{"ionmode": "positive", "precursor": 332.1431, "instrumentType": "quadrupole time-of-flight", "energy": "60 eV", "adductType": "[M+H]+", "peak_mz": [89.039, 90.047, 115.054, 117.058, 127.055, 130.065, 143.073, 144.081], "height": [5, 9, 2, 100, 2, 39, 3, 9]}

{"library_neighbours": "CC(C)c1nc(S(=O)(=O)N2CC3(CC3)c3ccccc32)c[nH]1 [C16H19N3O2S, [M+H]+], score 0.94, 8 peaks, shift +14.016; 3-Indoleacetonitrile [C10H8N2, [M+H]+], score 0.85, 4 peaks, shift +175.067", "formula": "C17H21N3O2S", "precursor_ion": "C17H22N3O2S+", "fragments": "144.081 C10H10N+; 130.065 C9H8N+; 117.058 C8H7N+; 90.047 C7H6+; 89.039 C7H5+", "smiles": "CCC(C)n1cnc(S(=O)(=O)N2CC3(CC3)c3ccccc32)c1"}
